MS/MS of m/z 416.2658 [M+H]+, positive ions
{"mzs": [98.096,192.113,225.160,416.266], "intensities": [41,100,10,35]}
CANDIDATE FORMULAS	C13H35FN9O3P (+0.2 ppm), C22H33N5O3 (+0.4 ppm), C17H36F3N5OS (-1.8 ppm); 23 CHNOPSFCl formulas within 5 ppm
FORMULA	C22H33N5O3
RDBE	9
SMILES	CC(C)(C)c1cn2nc(OCC3CCN(C(=O)NC4CCOCC4)CC3)ccc2n1
INSTRUMENT	Orbitrap ID-X
COLLISION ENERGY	20% (normalized)
